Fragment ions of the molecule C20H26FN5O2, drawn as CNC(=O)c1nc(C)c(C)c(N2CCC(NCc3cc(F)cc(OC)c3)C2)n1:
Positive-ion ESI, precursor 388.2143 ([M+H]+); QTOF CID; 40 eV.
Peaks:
233.141 100
139.057 96
221.129 57
174.104 53
205.110 51
388.216 45
301.147 26
215.130 24
162.092 18
163.099 17
193.110 15
176.119 14
181.110 13
329.178 12
187.099 12
175.102 12
360.184 12
248.152 10
370.205 9
157.077 8
Collision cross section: 184.5
